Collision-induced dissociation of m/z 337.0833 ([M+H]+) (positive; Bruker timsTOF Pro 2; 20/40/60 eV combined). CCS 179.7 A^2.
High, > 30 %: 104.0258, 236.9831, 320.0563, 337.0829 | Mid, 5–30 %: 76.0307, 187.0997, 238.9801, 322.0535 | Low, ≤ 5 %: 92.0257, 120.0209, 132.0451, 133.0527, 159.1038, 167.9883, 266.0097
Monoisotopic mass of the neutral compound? 336.0755
Which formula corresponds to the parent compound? C13H15F3N2O3S
Peak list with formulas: 320.0563 C13H13F3NO3S+, 236.9831 C8H4F3O3S+, 187.0997 C12H13NO+, 104.0258 C7H4O+, 76.0307 C6H4+
Candidate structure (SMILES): NC1CCCN(C(=O)c2ccc(S(=O)(=O)C(F)(F)F)cc2)C1
